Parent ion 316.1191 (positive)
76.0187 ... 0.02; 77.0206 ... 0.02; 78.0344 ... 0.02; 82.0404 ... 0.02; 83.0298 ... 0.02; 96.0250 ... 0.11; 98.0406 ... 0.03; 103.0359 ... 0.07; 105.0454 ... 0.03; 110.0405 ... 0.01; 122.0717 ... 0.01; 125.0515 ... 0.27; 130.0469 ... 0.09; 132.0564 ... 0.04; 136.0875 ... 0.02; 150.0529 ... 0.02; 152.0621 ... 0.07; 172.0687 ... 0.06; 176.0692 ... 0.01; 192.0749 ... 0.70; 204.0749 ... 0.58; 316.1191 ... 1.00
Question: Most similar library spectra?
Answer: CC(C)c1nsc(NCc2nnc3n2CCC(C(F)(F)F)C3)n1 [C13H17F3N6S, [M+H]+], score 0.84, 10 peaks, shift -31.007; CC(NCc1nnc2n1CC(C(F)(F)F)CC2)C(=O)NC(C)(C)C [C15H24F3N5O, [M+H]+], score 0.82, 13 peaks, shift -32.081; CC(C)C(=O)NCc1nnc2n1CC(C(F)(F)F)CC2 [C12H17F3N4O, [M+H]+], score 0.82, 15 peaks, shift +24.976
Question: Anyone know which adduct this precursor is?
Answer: [M+H]+
Question: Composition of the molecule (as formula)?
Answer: C13H13F4N5
Question: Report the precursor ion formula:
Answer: C13H14F4N5+
Question: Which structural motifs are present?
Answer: pyridine, trifluoromethyl, aryl fluoride
Question: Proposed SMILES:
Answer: Fc1cccc(NCc2nnc3n2CC(C(F)(F)F)CC3)n1
Question: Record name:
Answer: 6-fluoro-N-{[6-(trifluoromethyl)-5H,6H,7H,8H-[1,2,4]triazolo[4,3-a]pyridin-3-yl]methyl}pyridin-2-amine
Question: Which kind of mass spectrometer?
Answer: Bruker timsTOF Pro 2
Question: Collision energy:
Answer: stepped 20/40/60 eV
